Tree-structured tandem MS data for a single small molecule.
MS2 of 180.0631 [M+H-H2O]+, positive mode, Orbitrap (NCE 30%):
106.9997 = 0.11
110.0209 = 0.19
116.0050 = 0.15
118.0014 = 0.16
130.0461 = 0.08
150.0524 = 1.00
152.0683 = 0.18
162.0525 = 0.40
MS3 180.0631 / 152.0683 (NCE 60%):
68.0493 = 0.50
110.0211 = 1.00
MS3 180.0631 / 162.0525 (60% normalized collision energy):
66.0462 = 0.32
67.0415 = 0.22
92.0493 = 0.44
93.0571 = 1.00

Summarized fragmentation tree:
C7H9F3NO+, minus CO gives C6H9F3N+
C7H9F3NO+, minus H2O gives C7H7F3N+
Formula	C7H10F3NO2
Smiles	O=C(O)C1CCN(CC(F)(F)F)C1
Name	1-(2,2,2-trifluoroethyl)pyrrolidine-3-carboxylic acid
